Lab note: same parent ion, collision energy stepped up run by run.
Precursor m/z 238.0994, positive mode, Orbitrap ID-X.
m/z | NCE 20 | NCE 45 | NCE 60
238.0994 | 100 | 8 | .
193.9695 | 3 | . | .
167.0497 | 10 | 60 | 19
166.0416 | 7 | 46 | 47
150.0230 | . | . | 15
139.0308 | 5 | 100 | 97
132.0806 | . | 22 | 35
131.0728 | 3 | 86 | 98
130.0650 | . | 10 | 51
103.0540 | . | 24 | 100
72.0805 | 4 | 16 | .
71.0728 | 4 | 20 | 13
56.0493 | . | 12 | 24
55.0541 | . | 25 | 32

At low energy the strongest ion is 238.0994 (C13H17ClNO+), but at high energy 103.0540 (C8H7+) outgrows it.
- Ionization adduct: [M+H-H2O]+
- MS2 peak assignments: 166.0416 C9H9ClN+; 150.0230 C9H7Cl+; 139.0308 C8H8Cl+; 132.0806 C9H10N+; 131.0728 C9H9N+; 130.0650 C9H8N+; 103.0540 C8H7+; 72.0805 C4H10N+
- Which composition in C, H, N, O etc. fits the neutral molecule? C13H18ClNO2
- Chemical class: Organic oxygen compounds > Organooxygen compounds > Carbonyl compounds
- Structure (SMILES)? CC(NC(C)(C)CO)C(=O)c1cccc(Cl)c1
- Identity: hydroxybupropion
